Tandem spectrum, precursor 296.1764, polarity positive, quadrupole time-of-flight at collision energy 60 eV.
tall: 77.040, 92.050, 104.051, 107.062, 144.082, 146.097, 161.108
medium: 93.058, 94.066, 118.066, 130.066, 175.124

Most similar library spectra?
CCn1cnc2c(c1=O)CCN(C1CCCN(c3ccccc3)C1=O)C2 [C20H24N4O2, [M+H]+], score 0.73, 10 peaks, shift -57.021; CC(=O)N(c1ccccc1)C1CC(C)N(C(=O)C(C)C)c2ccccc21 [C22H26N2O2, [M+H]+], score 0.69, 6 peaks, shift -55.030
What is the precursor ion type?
[M+H]+
What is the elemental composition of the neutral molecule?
C18H21N3O
Which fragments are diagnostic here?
77.040 = phenyl
Putative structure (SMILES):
CN(Cc1ccccn1)C1CCCN(c2ccccc2)C1=O
